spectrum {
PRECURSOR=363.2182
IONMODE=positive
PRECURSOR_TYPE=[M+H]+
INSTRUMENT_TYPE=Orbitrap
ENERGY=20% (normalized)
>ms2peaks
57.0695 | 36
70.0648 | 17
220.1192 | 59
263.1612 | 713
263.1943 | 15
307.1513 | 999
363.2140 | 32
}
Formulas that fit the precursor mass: C22H26N4O (+0.7 ppm), C12H24F2N10O (+1.8 ppm), C20H31N2O2P (-3.8 ppm); 21 CHNOPSFCl formulas within 5 ppm. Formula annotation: C22H26N4O. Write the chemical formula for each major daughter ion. 57.0695 C4H9+. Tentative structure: CCc1ccc(-c2cn3cc(C(=O)N4CCCN(C)CC4)ccc3n2)cc1. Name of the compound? 1-[2-(4-ETHYLPHENYL)IMIDAZO[1,2-A]PYRIDINE-6-CARBONYL]-4-METHYL-1,4-DIAZEPANE.
